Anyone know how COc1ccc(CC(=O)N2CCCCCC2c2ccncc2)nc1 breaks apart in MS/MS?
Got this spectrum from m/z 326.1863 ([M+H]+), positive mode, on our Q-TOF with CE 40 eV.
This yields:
big peaks: 150.055 [C8H8NO2+]	203.118 [C12H15N2O+]. mid-size peaks: 93.058 [C6H7N+]	98.097 [C6H12N+]	106.065 [C7H8N+]	118.065 [C8H8N+]	123.068 [C7H9NO+]	160.111 [C11H14N+].
Collision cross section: 257.8
